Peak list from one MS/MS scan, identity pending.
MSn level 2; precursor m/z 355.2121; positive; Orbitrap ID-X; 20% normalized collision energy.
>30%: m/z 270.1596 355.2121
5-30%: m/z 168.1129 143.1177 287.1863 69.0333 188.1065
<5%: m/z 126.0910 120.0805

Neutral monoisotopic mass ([M+H]+): 355.2121 - 1.0073 = 354.2048 Da
Candidate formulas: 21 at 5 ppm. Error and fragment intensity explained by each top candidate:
C10H24F2N10O2 -1.0 ppm, 98%
C20H26N4O2 -2.1 ppm, 100%
C13H23FN10O +2.2 ppm, 100%
Tied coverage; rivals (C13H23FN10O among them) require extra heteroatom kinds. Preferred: C20H26N4O2, -2.1 ppm, RDBE 10.
Identify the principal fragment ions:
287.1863 C16H23N4O+, loss of C4H4O
270.1596 C16H20N3O+, loss of C4H7NO
188.1065 C12H14NO+, loss of C8H13N3O
168.1129 C8H14N3O+, loss of C12H13NO
120.0805 C8H10N+, loss of C12H17N3O2
69.0333 C4H5O+, loss of C16H22N4O
Parts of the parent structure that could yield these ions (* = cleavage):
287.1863 *NC(Cc1ccccc1)c1nnc(N2CCCCCC2)o1
270.1596 *C(Cc1ccccc1)c1nnc(N2CCCCCC2)o1
188.1065 *C(Cc1ccccc1)NC(=O)C1CC1
168.1129 *c1nnc(N2CCCCCC2)o1
Match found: C20H26N4O2 / O=C(NC(Cc1ccccc1)c1nnc(N2CCCCCC2)o1)C1CC1
